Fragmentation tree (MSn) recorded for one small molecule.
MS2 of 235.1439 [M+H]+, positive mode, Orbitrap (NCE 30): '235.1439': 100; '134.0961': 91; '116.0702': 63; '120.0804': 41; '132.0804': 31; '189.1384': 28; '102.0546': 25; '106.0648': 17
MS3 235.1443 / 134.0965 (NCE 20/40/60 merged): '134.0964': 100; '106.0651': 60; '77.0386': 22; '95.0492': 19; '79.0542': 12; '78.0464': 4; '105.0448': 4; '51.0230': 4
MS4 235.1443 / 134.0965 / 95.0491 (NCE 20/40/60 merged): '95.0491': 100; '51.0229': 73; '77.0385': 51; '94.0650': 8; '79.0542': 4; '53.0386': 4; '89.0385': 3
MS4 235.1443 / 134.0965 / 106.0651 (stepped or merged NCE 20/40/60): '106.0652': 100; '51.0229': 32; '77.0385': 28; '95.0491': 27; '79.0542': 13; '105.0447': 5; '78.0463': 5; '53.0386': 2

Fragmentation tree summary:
C13H19N2O2+, minus C4H7NO2 gives C9H12N+, minus C2H4 gives C7H8N+
Formula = C13H18N2O2
Smiles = O=C(O)CN1CCCN(c2ccccc2)CC1
